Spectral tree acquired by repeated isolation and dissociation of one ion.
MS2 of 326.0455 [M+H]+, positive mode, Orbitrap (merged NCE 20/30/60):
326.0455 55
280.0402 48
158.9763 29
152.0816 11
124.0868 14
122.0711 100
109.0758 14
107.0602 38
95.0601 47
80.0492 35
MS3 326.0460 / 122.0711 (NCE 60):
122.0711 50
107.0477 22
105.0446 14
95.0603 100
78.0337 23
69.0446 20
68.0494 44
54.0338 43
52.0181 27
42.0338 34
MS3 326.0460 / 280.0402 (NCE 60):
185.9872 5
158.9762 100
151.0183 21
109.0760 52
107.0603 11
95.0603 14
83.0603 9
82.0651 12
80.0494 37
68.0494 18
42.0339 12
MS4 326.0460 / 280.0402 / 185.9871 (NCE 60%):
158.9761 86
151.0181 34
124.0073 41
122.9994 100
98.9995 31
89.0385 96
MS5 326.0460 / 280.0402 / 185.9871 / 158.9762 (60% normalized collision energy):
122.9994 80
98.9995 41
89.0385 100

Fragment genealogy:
C14H14Cl2N3O2+, minus C8H6Cl2O2 gives C6H8N3+
C14H14Cl2N3O2+, minus CH2O2 gives C13H12Cl2N3+, minus C5H6N2 gives C8H6Cl2N+, minus CHN gives C7H5Cl2+
1. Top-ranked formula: C14H13Cl2N3O2
2. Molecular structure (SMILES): O=C(C(O)c1cc(Cl)cc(Cl)c1)N1CCc2[nH]ncc2C1
